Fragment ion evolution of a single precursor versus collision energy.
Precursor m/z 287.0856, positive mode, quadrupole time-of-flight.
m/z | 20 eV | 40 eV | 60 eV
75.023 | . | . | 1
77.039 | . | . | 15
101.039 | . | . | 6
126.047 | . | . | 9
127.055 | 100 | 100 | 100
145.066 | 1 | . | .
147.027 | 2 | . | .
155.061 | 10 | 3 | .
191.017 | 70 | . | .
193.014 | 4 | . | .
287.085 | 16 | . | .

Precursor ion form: [M+H]+. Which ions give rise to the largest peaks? 191.017 C10H7O2S+; 127.055 C10H7+; 77.039 C6H5+. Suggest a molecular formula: C15H14N2O2S. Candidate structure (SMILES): Cc1cc(C)n(S(=O)(=O)c2ccc3ccccc3c2)n1. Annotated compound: 3,5-dimethyl-1-(naphthalene-2-sulfonyl)-1H-pyrazole.
